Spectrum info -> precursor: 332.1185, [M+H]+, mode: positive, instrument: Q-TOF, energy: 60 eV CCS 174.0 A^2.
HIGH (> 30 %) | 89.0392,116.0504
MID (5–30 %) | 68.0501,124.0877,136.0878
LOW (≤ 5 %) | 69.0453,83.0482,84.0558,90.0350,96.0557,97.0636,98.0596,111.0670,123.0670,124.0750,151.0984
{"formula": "C15H17N5O2S", "smiles": "Cc1nc2n(n1)CCCC2NS(=O)(=O)Cc1cccc(C#N)c1"}
